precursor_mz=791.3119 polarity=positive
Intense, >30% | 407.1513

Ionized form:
[2M+Na]+
Formula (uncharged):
C17H22F2N4O4
Instrument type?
Bruker timsTOF Pro 2
Collision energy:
40 eV
CCS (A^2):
263.2
